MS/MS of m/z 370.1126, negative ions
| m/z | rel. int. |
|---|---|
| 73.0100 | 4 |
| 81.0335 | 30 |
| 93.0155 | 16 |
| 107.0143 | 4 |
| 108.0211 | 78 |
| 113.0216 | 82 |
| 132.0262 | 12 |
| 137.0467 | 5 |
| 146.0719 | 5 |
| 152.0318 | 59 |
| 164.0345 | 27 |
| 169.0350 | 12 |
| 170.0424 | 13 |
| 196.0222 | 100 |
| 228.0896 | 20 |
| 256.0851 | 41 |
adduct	[M-H]-
candidate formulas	C18H15F2N5O2 (+1.3 ppm), C9H21ClF3N5O5 (+4.2 ppm), C13H26NO7PS (+8.4 ppm); 101 CHNOPSFCl formulas within 10 ppm
formula	C18H15F2N5O2
smiles	O=C(CNC(=O)c1cc(F)cc(F)c1)Nc1cnn(Cc2ccncc2)c1
instrument	Bruker timsTOF Pro 2
collision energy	40 eV
ccs	193.8
